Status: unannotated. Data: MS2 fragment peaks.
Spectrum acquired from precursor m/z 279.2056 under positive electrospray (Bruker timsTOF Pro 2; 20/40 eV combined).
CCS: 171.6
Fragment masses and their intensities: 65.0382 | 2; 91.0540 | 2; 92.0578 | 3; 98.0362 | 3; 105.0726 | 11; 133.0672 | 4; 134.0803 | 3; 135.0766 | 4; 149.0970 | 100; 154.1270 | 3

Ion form [M+H]+; neutral M computed as 279.2056 - 1.0073 = 278.1983.
At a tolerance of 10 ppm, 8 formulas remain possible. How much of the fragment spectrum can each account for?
C9H23FN8O +1.6 ppm, 92%
C16H26N2O2 -4.0 ppm, 95%
C12H22N8 +5.7 ppm, 91%
The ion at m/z 133.0672 discriminates the candidates: C16H26N2O2 gives C9H9O+, while C9H23FN8O offers no subformula.
best_formula=C16H26N2O2 ppm_error=-4.0 rdbe=5
Peak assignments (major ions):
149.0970 C10H13O+, loss of C6H14N2O
133.0672 C9H9O+, loss of C7H18N2O
105.0726 C8H9+, loss of C8H18N2O2
The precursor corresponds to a C16H26N2O2 species with structure COc1c(C)cc(CN(C)C(=O)C(N)C(C)C)cc1C.
